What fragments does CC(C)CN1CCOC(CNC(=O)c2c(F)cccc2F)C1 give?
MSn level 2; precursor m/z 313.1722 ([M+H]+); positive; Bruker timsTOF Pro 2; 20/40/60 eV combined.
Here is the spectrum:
      Peak        M/Z  Rel. Int. annotation
         1     72.081         28    C4H10N+
         2     82.065         26     C5H8N+
         3    100.076        127   C5H10NO+
         4    113.021         90    C6H3F2+
         5    141.016        480   C7H3F2O+
         6    142.123         21   C8H16NO+
         7    156.139        247   C9H18NO+
         8    313.173       1000 C16H23F2N2O2+
